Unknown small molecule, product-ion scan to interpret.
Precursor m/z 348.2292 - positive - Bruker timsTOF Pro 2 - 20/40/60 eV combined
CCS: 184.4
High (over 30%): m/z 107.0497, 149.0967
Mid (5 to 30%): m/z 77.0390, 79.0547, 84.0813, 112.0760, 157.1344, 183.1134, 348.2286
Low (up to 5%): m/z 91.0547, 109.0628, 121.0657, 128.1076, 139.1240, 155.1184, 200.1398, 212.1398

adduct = [M+H]+
neutral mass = 347.2209
diagnostic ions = 91.0547 = benzyl/tropylium; 84.0813 = tetrahydropyridinium (piperidine type); 77.0390 = phenyl
formula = C19H29N3O3
groups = amide; urea; benzene ring; piperidine
smiles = CCNC(=O)C1CCCN(C(=O)NCc2ccccc2OC(C)C)C1
